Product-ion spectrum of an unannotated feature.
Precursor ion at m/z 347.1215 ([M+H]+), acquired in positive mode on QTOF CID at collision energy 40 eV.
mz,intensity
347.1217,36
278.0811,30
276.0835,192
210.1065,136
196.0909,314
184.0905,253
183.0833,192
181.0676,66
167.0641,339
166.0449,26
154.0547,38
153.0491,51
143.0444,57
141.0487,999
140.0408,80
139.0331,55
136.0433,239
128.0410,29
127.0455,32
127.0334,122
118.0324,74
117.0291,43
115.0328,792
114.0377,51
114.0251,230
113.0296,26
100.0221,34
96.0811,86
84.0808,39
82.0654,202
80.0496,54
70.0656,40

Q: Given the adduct [M+H]+, what is the neutral mass? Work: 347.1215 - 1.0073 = 346.1142 Da.
Candidates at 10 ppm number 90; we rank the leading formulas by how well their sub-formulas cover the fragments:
C13H22N4O3S2 +2.6 ppm, 97%
C8H17F3N8O2S -1.5 ppm, 96%
C9H21F2N6O2PS -2.9 ppm, 96%
C11H16F2N8OS +1.8 ppm, 93%
C18H19FN2O2S -2.6 ppm, 93%
Candidate C13H22N4O3S2 preferred (+2.6 ppm, RDBE 5); candidates such as C8H17F3N8O2S achieve the same coverage only with more heteroatom kinds.
Key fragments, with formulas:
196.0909 C9H14N3S+, loss of C4H9NO3S
184.0905 C8H14N3S+, loss of C5H9NO3S
167.0641 C8H11N2S+, loss of C5H12N2O3S
141.0487 C6H9N2S+, loss of C7H14N2O3S
136.0433 C4H10NO2S+, loss of C9H13N3OS
115.0328 C4H7N2S+, loss of C9H16N2O3S
114.0251 C4H6N2S+, loss of C9H17N2O3S
Assigned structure C(CS(=O)(=O)CCC(N)=O)N1CCN(c2nc(C)cs2)CC1; molecular formula C13H22N4O3S2.
